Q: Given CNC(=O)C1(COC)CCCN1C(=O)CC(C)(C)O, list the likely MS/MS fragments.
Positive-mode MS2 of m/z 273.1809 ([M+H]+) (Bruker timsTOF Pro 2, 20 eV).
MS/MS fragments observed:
114.0918 999 C6H12NO+
196.1343 630 C11H18NO2+
173.1291 324 C8H17N2O2+
224.1285 316 C12H18NO3+
184.0977 312 C9H14NO3+
223.1452 269 C12H19N2O2+
183.1138 218 C9H15N2O2+
156.1028 93 C8H14NO2+
255.1713 84 C13H23N2O3+
214.1450 69 C11H20NO3+
83.0491 43 C5H7O+
167.0820 39 C8H11N2O2+
242.1383 25 C12H20NO4+
141.1029 22 C7H13N2O+
Ion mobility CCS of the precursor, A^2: 158.4
